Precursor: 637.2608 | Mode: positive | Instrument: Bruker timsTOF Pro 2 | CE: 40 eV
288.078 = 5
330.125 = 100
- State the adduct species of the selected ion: [2M+Na]+
- Give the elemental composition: C15H21N3O2S
